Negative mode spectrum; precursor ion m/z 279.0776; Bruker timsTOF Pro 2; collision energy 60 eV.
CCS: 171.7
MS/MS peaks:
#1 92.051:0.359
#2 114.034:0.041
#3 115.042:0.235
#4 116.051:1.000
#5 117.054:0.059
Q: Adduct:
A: [M-H]-
Q: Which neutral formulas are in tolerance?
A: C16H12N2O3 (+0.3 ppm), C9H12N8OS (-2.1 ppm), C14H9FN6 (-8.6 ppm), C11H18FO5P (-9.7 ppm), C12H8N8O (+9.9 ppm); 36 CHNOPSFCl formulas within 10 ppm
Q: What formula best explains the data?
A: C16H12N2O3
Q: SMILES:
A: N(C(=O)c1ccc2[nH]ccc2c1)c1cccc(C(=O)O)c1
Q: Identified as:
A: 3-(1H-indole-5-amido)benzoic acid
